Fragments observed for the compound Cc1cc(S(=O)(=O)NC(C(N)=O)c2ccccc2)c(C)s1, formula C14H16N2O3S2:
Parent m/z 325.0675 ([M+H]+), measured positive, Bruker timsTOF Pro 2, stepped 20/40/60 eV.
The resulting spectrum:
280.047|92 = C13H14NO2S2+,
263.020|7 = C13H11O2S2+,
174.989|69 = C6H7O2S2+,
134.061|63 = C8H8NO+,
127.022|18,
111.027|37 = C6H7S+,
106.066|100 = C7H8N+,
79.055|17 = C6H7+,
78.047|5 = C6H6+,
77.040|11 = C6H5+
